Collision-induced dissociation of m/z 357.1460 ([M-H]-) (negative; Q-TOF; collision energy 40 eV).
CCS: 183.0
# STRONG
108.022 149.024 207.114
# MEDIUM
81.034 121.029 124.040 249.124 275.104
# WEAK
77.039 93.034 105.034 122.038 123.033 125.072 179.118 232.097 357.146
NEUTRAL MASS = 358.1529
PRECURSOR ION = C19H21N2O5-
FRAGMENTS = 275.104 C14H15N2O4-, 249.124 C13H17N2O3-, 207.114 C11H15N2O2-, 149.024 C8H5O3-, 124.040 C6H6NO2-, 121.029 C7H5O2-, 108.022 C6H4O2-, 81.034 C5H5O-
FORMULA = C19H22N2O5
RDBE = 10
GROUPS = amide, phenol, benzene ring, piperidine, furan
SMILES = c1ccc(O)c(OCC(=O)N2CCC(NC(=O)c3ccoc3C)CC2)c1
